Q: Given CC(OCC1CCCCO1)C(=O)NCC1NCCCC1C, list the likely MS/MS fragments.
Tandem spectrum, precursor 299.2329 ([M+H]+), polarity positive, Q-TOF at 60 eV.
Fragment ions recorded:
m/e | abundance
67.0547 | 0.23
69.0698 | 0.11
70.0656 | 0.21
77.0386 | 0.21
79.0545 | 0.62
81.0699 | 1.00
83.0859 | 0.09
84.0808 | 0.17
93.0703 | 0.14
95.0862 | 0.45
96.0814 | 0.11
98.0973 | 0.93
99.0816 | 0.10
110.0973 | 0.08
112.1125 | 0.51
140.1072 | 0.16
Ion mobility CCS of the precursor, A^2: 175.9
